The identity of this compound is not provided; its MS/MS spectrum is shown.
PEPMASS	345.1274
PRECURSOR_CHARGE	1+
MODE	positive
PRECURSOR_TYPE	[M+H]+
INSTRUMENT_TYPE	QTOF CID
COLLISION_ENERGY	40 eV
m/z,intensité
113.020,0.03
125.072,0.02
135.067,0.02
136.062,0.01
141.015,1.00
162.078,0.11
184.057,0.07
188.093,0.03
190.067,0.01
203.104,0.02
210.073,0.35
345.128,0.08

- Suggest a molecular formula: C16H14F2N6O
- Which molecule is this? 6-[4-(2,4-difluorobenzoyl)piperazin-1-yl]-7H-purine
- SMILES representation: O=C(c1ccc(F)cc1F)N1CCN(c2ncnc3nc[nH]c23)CC1
